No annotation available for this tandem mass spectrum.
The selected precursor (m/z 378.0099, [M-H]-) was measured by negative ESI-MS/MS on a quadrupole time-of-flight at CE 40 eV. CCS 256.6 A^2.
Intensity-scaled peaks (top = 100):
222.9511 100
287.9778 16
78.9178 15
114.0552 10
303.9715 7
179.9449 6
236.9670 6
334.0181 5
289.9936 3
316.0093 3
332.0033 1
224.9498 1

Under [M-H]-, neutral M equals 378.0099 + 1.0073 = 379.0172 Da.
Elemental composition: C15H14BrN3O4, +1.1 ppm, RDBE 10.
Annotated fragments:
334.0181 C14H13BrN3O2-, loss of carbon dioxide (CO2)
316.0093 C14H11BrN3O-, loss of CH2O3
303.9715 C12H7BrN3O2-, loss of C3H6O2 (methyl acetate or propionic acid)
289.9936 C12H9BrN3O-, loss of C3H4O3
287.9778 C12H7BrN3O-, loss of C3H6O3
236.9670 C9H6BrN2O-, loss of C6H7NO3
222.9511 C8H4BrN2O-, loss of C7H9NO3
114.0552 C5H8NO2-, loss of C10H5BrN2O2
78.9178 Br-, loss of C15H13N3O4; bromide
Candidate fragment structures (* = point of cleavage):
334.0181 *C1CCCN1C(=O)Cn1cnc2ccc(Br)cc2c1=O
303.9715 *CCN(*)C(=O)Cn1cnc2ccc(Br)cc2c1=O
236.9670 *Cn1cnc2ccc(Br)cc2c1=O
222.9511 *n1cnc2ccc(Br)cc2c1=O
Identified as C(=O)(Cn1cnc2ccc(Br)cc2c1=O)N1CCCC1C(=O)O (molecular formula C15H14BrN3O4).
